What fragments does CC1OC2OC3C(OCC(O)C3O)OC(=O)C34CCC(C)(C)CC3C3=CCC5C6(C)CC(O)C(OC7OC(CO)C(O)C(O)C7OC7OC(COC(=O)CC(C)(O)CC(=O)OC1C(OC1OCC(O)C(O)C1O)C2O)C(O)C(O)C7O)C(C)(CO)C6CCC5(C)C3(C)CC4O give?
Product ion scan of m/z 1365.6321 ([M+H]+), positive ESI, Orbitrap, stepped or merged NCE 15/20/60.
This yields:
INTENSE, >30%: m/z 111.0439 127.0389 [C6H7O3+] 145.0498 [C6H9O4+] 163.0607 [C6H11O5+] 271.0817 289.0930 307.1034 399.1299
